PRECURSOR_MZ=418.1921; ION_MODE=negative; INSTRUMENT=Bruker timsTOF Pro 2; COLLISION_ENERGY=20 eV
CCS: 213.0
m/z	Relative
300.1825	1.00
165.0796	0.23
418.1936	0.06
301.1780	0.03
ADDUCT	[M-H]-
FORMULA	C20H29N5O3S
SMILES	Cc1cc(NC(=O)CN(C)Cc2ccccc2N(C)C)n(C2CCS(=O)(=O)C2)n1
